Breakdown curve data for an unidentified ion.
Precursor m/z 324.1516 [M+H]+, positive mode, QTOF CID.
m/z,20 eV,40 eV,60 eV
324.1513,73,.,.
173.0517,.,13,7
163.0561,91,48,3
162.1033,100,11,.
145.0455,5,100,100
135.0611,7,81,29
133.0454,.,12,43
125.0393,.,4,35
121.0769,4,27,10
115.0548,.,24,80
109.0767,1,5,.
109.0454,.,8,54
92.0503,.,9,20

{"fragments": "163.0561 C10H8FO+; 145.0455 C10H6F+; 135.0611 C9H8F+; 133.0454 C9H6F+; 115.0548 C9H7+; 109.0454 C7H6F+", "formula": "C19H18FN3O", "smiles": "N#CCCN(Cc1ccccn1)C(=O)C1CC1c1cccc(F)c1", "name": "N-(2-cyanoethyl)-2-(3-fluorophenyl)-N-[(pyridin-2-yl)methyl]cyclopropane-1-carboxamide"}
